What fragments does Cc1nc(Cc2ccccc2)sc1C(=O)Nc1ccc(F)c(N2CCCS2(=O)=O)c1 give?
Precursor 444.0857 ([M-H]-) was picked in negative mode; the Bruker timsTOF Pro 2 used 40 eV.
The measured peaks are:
mz,intensity
63.963,4
70.997,100
90.987,23
151.030,12
163.031,2
188.054,71
191.063,21
255.026,9
352.092,14
353.091,2
444.086,5
CCS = 213.7
